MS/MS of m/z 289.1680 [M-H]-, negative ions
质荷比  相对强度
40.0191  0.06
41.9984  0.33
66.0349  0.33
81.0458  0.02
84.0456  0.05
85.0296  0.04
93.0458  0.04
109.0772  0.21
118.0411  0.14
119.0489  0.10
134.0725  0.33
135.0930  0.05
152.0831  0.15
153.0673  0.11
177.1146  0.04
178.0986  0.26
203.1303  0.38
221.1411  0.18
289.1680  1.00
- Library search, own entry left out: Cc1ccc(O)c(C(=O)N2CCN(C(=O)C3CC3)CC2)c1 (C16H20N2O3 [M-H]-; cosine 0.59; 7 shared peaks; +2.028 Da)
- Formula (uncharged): C15H22N4O2
- Major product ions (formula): 221.1411 C11H17N4O-, 203.1303 C11H15N4-, 178.0986 C9H12N3O-, 152.0831 C7H10N3O-, 134.0725 C7H8N3-, 109.0772 C6H9N2-, 66.0349 C4H4N-, 41.9984 CNO-
- Annotation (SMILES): CC(C)c1cc(C(=O)N2CCN(C(=O)C3CC3)CC2)n[nH]1
- Instrument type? Orbitrap ID-X, MSn scans merged into one pseudo-MS2
- Which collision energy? merged NCE 20/30/40/60
